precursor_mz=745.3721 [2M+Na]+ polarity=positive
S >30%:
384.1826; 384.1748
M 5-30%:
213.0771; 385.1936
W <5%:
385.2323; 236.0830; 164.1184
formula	C21H23N5O
fragments	213.0771 C11H9N4O+
groups	aniline nitrogen; benzene ring; pyrimidine
smiles	CCC(C)c1ccccc1NCc1nnc2n(C)c(=O)c3ccccc3n12
instrument	Bruker timsTOF Pro 2
collision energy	60 eV
ccs	264.9
